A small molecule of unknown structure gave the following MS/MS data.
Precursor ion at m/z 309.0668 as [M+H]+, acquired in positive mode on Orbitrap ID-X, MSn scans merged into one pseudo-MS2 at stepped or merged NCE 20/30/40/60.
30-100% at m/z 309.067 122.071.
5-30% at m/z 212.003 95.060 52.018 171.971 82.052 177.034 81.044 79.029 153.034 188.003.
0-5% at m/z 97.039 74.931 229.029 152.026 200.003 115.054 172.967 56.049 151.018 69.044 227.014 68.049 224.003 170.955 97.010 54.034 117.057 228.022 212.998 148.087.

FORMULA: C14H14Cl2N4
SMILES: Clc1ccc(N2CCN(c3cnccn3)CC2)cc1Cl
NAME: 2-[4-(3,4-dichlorophenyl)piperazin-1-yl]pyrazine
